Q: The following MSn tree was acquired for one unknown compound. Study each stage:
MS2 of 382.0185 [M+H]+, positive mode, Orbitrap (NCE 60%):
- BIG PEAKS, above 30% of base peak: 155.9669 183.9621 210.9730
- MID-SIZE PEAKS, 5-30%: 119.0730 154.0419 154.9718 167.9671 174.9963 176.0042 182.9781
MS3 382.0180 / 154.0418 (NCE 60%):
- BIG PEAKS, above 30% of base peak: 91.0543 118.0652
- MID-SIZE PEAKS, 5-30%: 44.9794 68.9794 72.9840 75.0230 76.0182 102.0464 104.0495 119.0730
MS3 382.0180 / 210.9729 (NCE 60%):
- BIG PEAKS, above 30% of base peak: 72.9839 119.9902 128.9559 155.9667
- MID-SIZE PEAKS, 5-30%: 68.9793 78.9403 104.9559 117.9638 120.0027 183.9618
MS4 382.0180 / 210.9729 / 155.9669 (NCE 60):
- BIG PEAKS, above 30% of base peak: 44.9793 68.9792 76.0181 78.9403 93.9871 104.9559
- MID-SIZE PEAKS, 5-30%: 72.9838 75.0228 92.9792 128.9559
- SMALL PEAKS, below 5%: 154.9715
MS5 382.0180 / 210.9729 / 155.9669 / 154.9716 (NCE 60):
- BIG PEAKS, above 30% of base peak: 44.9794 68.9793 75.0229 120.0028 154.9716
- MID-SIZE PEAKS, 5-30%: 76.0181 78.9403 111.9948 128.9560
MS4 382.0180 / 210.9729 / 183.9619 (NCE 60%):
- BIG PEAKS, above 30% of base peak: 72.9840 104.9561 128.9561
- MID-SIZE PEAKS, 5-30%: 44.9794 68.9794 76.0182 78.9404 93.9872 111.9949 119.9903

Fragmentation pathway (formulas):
C16H14Cl2N3O2S+, minus C8H5ClN2O2S gives C8H9ClN+
C16H14Cl2N3O2S+, minus C8H10ClNO gives C8H4ClN2OS+, minus C2HNO gives C6H3ClNS+
C16H14Cl2N3O2S+, minus C8H10ClNO gives C8H4ClN2OS+, minus CHN gives C7H3ClNOS+
Write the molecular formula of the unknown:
C16H13Cl2N3O2S
Top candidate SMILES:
N(CC(O)c1cccc(Cl)c1)C(=O)c1cn[nH]c1-c1ccc(Cl)s1
